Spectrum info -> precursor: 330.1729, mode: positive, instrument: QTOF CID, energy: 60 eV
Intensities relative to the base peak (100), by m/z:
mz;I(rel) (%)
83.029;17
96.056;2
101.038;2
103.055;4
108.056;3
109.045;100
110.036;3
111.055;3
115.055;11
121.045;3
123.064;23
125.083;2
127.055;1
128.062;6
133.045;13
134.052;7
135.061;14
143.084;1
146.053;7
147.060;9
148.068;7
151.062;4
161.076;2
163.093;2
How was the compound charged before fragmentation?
[M+H]+
State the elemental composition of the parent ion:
C17H21FN5O+
What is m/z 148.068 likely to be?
C10H9F+
Can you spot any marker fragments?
109.045 = fluorobenzyl
From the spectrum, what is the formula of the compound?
C17H20FN5O
Substructures:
urea; benzene ring; aryl fluoride
Output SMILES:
O=C(NCC1(Cc2ccc(F)cc2)CC1)N1CCn2ncnc2C1
